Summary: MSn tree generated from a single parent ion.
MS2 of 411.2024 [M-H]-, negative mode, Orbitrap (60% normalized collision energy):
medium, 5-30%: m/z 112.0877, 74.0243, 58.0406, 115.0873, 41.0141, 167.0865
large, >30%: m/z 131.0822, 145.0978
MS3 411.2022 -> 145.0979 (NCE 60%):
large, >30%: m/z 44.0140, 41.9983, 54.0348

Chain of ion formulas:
C22H27N4O4- -(C16H14N2O2)-> C6H13N2O2-
{"formula": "C22H28N4O4", "class": "Benzene and substituted derivatives / Diphenylmethanes", "smiles": "c1cccc(C(COCC(=O)NC(CCCN=C(N)N)C(=O)O)c2ccccc2)c1"}
